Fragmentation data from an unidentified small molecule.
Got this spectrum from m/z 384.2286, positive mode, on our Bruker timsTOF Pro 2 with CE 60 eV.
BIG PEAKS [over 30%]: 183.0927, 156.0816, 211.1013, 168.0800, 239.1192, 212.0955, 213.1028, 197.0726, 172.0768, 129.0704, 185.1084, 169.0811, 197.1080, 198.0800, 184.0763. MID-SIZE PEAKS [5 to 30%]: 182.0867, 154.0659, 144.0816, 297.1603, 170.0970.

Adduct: [M+H]+
Formula: C22H29N3O3
Smiles: CCN1CCc2nc3ccccc3c(C(=O)N(C)CC3(O)CCOCC3)c2C1
Name: 2-ethyl-N-[(4-hydroxyoxan-4-yl)methyl]-N-methyl-1H,2H,3H,4H-benzo[b]1,6-naphthyridine-10-carboxamide
